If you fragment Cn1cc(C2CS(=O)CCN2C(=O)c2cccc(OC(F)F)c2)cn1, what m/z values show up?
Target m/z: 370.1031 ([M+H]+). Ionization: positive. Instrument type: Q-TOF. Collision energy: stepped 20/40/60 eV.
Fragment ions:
171.0261/1.000
214.0679/0.398 C10H10F2NO2+
370.1037/0.317 C16H18F2N3O3S+
262.0350/0.216 C10H10F2NO3S+
143.0306/0.140 C7H5F2O+
95.0296/0.120 C6H4F+
109.0765/0.110 C6H9N2+
200.0522/0.062 C9H8F2NO2+
108.0686/0.048 C6H8N2+
194.0272/0.025 C9H8NO2S+
